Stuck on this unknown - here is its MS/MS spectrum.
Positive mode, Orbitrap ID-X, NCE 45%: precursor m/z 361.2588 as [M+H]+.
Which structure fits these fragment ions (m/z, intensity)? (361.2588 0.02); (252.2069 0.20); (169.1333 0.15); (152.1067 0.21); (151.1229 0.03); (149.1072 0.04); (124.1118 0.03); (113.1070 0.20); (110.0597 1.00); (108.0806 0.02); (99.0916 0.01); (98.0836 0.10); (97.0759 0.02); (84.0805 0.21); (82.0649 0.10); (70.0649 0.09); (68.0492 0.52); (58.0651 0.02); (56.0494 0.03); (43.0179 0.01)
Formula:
C20H32N4O2
Write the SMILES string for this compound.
Cc1noc(C)c1CN1CCC(OCC#CCN2CCN(C)CC2)CC1
